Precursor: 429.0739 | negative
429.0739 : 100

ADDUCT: [M-H]-
CANDIDATE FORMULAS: C18H17F3N2O5S (+0.3 ppm), C11H17F2N6O8P (-0.4 ppm), C14H21Cl2FN4O6 (-2.4 ppm), C15H25Cl2FN4OS2 (-4.4 ppm); 163 CHNOPSFCl formulas within 5 ppm
FORMULA: C18H17F3N2O5S
RDBE: 10
INSTRUMENT: Orbitrap ID-X
COLLISION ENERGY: NCE 20%
